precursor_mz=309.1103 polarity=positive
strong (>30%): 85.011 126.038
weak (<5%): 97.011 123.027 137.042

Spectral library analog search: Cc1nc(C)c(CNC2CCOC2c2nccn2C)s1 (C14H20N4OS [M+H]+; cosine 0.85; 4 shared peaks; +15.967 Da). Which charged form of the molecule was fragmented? [M+H]+. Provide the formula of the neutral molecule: C15H20N2OS2. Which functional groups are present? alcohol; tertiary amine; pyrrolidine; thiophene; thiazole. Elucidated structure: Cc1nc(C)c(CN2CC(CO)C(c3ccsc3)C2)s1. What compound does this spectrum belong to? [(3S,4R)-1-[(2,4-dimethyl-1,3-thiazol-5-yl)methyl]-4-(thiophen-3-yl)pyrrolidin-3-yl]methanol. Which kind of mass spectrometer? Bruker timsTOF Pro 2. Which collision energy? 60 eV. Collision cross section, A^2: 173.7.
